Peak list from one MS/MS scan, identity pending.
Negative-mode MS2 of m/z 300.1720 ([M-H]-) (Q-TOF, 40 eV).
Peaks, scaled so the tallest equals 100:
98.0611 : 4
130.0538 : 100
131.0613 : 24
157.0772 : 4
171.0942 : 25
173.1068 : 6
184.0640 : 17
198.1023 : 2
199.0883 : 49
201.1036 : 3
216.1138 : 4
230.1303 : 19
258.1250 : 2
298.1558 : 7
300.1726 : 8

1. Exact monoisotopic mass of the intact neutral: 301.1790
2. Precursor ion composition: C17H22N3O2-
3. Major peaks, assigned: 230.1303 C13H16N3O-, 199.0883 C12H11N2O-, 171.0942 C11H11N2-, 131.0613 C8H7N2-, 130.0538 C8H6N2-
4. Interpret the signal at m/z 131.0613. C8H7N2-
5. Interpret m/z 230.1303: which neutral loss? C4H6O
6. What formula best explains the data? C17H23N3O2
7. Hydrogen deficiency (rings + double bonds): 8
8. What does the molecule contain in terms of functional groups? amide, alcohol, benzene ring, imidazole
9. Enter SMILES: CC(C)(Cc1nc2ccccc2[nH]1)C(=O)NCC(O)C1CC1
